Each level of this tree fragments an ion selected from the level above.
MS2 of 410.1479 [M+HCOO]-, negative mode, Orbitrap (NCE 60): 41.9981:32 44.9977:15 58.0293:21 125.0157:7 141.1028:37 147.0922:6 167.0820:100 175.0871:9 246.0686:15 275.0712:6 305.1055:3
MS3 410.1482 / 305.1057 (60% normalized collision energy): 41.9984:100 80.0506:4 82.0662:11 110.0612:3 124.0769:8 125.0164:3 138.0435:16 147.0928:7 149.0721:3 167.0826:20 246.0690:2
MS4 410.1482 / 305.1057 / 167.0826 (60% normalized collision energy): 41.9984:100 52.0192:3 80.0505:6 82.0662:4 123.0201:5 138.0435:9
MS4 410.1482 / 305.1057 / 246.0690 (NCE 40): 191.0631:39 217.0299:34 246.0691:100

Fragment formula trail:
C19H25ClN3O5-, minus C3H7NO3 gives C16H18ClN2O2-, minus C8H7Cl gives C8H11N2O2-
C19H25ClN3O5-, minus C3H7NO3 gives C16H18ClN2O2-, minus C2H5NO gives C14H13ClNO-
Question: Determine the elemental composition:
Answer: C18H24ClN3O3
Question: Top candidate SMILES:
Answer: CNC(=O)C1(NC(=O)CC(NC(C)=O)c2ccc(Cl)cc2)CCCC1
